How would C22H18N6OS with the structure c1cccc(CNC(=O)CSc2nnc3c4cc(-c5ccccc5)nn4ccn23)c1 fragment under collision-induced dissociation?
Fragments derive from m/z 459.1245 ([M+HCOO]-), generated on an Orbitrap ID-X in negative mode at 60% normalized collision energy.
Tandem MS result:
	41.9980|66
	44.9976|44
	72.9747|43
	135.0268|31
	234.0773|100
	248.0809|20
	266.0493|39
